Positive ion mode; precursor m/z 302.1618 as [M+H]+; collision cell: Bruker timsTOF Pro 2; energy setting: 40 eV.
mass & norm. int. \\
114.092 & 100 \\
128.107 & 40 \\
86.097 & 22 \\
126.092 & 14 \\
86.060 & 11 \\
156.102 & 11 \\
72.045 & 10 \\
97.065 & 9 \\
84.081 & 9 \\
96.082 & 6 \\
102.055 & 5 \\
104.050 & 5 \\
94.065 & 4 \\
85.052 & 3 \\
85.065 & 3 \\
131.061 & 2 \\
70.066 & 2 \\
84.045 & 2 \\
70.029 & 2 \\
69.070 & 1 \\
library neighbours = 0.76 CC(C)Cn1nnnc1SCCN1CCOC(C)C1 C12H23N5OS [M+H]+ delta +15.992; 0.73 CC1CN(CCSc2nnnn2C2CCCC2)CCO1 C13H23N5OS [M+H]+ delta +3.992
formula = C15H19N5O2
fragments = 128.107 C7H14NO+; 126.092 C7H12NO+; 114.092 C6H12NO+; 86.097 C5H12N+; 86.060 C4H8NO+
smiles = CC1(C)COCCN1C(=O)Cn1nnc(-c2ccccc2)n1
